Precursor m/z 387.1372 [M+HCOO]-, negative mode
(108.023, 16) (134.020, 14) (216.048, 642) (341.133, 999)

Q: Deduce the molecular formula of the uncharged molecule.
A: C16H20F2N2O4
Q: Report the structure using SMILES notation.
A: COc1cc(C(=O)NCCC(=O)N2CCCC2)ccc1OC(F)F
Q: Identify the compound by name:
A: 4-(difluoromethoxy)-3-methoxy-N-[3-oxo-3-(pyrrolidin-1-yl)propyl]benzamide
Q: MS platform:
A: Bruker timsTOF Pro 2
Q: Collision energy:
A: 20/40/60 eV combined
Q: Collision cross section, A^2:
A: 188.5
